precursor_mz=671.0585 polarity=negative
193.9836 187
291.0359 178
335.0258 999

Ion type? [2M-H]-. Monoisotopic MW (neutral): 336.0335. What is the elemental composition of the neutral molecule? C15H13ClN2O3S. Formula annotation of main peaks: 193.9836 C9H5ClNS-. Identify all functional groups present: carboxylic acid; amide; benzene ring; pyrrolidine; thiazole; aryl chloride. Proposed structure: O=C(O)C1CCN(C(=O)c2csc(-c3cccc(Cl)c3)n2)C1. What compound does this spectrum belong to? 1-[2-(3-chlorophenyl)-1,3-thiazole-4-carbonyl]pyrrolidine-3-carboxylic acid. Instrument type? Bruker timsTOF Pro 2. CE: 40 eV. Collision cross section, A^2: 236.5.
